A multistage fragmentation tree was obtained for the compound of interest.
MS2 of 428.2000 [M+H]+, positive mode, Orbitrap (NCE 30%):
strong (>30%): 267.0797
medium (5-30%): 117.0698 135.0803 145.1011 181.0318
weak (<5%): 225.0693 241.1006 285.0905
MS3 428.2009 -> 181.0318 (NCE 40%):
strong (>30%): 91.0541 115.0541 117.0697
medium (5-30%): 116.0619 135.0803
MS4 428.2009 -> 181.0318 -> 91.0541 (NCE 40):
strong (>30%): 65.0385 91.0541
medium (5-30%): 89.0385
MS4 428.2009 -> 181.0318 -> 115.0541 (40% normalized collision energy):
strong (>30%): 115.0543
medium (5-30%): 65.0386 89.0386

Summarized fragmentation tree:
C23H30N3O3S+ -(C14H21N3O)-> C9H9O2S+ -(C2H2O2S)-> C7H7+
C23H30N3O3S+ -(C14H21N3O)-> C9H9O2S+ -(H2O2S)-> C9H7+
1. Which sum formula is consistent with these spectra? C23H29N3O3S
2. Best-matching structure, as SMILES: CN(C)S(=O)(=O)c1cccc2c1CCN(C(=O)NCC1(Cc3ccccc3)CC1)C2
